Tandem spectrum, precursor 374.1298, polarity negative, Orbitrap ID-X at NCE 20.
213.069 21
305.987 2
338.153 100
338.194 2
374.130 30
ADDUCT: [M+Cl]-
NEUTRAL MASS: 339.1617
CANDIDATE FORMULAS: C17H26NO4P (+1.3 ppm), C16H22FN3O4 (+2.8 ppm), C16H25N3O3S (-3.7 ppm), C14H19F2N7O (-4.5 ppm); 20 CHNOPSFCl formulas within 5 ppm
FORMULA: C16H25N3O3S
PRECURSOR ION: C16H25ClN3O3S-
SMILES: CC(C)NS(=O)(=O)c1ccc(NC(=O)NC2CCCCC2)cc1
